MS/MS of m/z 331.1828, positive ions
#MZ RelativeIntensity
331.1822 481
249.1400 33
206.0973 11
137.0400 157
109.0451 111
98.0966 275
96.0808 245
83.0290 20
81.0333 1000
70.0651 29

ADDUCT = [M+H]+
CANDIDATE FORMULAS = C14H26F4N2S (+0.7 ppm), C19H23FN2O2 (+3.5 ppm), C11H28ClFN6S (-4.1 ppm), C16H27FN2O2S (-6.7 ppm); 37 CHNOPSFCl formulas within 10 ppm
FORMULA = C19H23FN2O2
SMILES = Cc1cc(C(=O)N(Cc2ccco2)C2CCN(C)CC2)ccc1F
INSTRUMENT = Bruker timsTOF Pro 2
COLLISION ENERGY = stepped 20/40/60 eV
CCS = 179.1
